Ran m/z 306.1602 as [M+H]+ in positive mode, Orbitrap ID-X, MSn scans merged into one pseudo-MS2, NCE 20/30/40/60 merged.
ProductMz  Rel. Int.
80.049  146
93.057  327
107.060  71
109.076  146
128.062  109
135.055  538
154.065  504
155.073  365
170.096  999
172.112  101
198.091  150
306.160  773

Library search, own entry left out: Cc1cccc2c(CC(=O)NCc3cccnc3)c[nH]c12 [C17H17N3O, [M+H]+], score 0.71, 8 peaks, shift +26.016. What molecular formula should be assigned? C19H19N3O. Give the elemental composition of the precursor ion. C19H20N3O+. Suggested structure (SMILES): Cc1ccc(-n2cccc2CC(=O)NCc2ccncc2)cc1. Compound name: 2-[1-(4-METHYLPHENYL)-1H-PYRROL-2-YL]-N-[(PYRIDIN-4-YL)METHYL]ACETAMIDE.
